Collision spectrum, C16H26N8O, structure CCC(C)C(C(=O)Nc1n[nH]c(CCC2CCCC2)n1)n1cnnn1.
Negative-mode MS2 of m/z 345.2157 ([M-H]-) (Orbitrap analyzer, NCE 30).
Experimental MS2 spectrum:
#MZ,Int.,Ion
41.014,2,
109.076,13,
137.071,3,
179.129,100,C9H15N4-
205.109,3,C10H13N4O-
247.192,16,C14H23N4-
260.138,21,
275.187,13,C15H23N4O-
290.198,8,
302.198,2,
317.209,75,
345.215,46,C16H25N8O-
